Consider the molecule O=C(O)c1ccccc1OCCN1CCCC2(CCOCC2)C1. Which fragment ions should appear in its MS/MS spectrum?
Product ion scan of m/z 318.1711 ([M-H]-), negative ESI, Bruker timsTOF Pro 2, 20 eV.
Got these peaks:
Moderate (5–30 %): [124.1132 [C8H14N-],119.0488 [C8H7O-]]
Major (> 30 %): [318.1716 [C18H24NO4-],154.1239 [C9H16NO-],93.0351 [C6H5O-]]
Collision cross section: 178.9
